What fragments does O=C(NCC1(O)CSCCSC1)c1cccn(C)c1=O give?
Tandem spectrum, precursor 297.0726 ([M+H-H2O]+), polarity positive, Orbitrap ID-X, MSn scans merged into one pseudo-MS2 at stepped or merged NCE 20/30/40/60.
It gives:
145.014 999 C6H9S2+
136.039 260 C7H6NO2+
116.983 217 C4H5S2+
99.026 211 C5H7S+
61.011 197 C2H5S+
104.983 190 C3H5S2+
44.979 182 CHS+
297.073 182 C13H17N2O2S2+
85.010 181 C4H5S+
84.003 157 C4H4S+
70.995 77 C3H3S+
111.026 68 C6H7S+
53.039 65 C4H5+
58.995 53 C2H3S+
108.044 47 C6H6NO+
